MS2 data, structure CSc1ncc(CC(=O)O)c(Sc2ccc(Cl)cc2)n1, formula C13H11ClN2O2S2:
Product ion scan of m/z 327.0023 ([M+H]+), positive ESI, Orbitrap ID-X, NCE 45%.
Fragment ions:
>30%: 280.997 [C12H10ClN2S2+] 155.027 [C6H7N2OS+]. 5-30%: 246.028 [C12H10N2S2+] 100.039 249.025 205.983 [C10H5ClNS+] 251.004 [C11H8ClN2OS+] 82.029.
